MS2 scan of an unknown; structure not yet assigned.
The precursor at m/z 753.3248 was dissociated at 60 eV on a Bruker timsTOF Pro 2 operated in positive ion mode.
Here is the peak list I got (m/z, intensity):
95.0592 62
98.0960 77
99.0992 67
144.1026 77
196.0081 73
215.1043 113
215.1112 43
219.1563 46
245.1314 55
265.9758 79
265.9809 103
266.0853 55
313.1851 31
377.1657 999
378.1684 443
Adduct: [2M+H]+
Formula: C18H24N4O3S
Smiles: C(=O)(NCc1c[nH]nc1C)c1ccc(S(=O)(=O)N2CCC(C)CC2)cc1
